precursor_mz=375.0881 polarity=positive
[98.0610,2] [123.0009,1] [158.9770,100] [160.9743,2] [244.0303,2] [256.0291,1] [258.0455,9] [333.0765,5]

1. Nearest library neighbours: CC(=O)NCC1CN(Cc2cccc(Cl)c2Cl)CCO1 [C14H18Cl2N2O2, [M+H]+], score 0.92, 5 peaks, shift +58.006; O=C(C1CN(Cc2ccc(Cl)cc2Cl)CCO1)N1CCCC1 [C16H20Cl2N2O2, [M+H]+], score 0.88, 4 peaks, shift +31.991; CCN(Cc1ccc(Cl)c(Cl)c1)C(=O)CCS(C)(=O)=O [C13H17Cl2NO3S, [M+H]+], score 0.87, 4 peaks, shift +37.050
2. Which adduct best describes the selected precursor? [M+H]+
3. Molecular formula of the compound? C16H20Cl2N2O4
4. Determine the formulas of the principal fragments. 333.0765 C14H19Cl2N2O3+, 258.0455 C12H14Cl2NO+, 158.9770 C7H5Cl2+
5. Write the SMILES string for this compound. CC(=O)N(CC(=O)O)CC1CN(Cc2ccc(Cl)cc2Cl)CCO1
6. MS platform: Bruker timsTOF Pro 2
7. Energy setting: 40 eV
8. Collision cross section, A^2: 181.1
